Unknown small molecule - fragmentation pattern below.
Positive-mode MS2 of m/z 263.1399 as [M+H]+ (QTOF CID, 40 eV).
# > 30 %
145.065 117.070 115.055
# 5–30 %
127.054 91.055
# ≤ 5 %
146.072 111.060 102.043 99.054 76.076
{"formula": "C14H18N2O3", "smiles": "CC(CO)NC(=O)NC(C)c1cc2ccccc2o1", "name": "1-[1-(1-benzofuran-2-yl)ethyl]-3-(1-hydroxypropan-2-yl)urea"}
